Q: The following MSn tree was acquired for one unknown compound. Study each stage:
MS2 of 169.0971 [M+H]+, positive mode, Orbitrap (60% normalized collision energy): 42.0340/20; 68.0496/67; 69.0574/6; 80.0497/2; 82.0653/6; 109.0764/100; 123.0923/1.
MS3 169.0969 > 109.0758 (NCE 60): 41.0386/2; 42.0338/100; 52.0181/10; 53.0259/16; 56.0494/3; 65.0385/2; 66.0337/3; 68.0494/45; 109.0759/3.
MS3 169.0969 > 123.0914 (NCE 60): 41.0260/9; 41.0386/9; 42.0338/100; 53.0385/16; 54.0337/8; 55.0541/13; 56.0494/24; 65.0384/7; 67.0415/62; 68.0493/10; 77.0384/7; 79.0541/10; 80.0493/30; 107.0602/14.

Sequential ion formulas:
C8H13N2O2+ -(C2H4O2)-> C6H9N2+
C8H13N2O2+ -(CH2O2)-> C7H11N2+
Question: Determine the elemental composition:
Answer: C8H12N2O2
Question: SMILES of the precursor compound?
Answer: Cc1nn(C)cc1CCC(=O)O
Question: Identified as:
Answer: 3-(1,3-dimethyl-1H-pyrazol-4-yl)propanoic acid
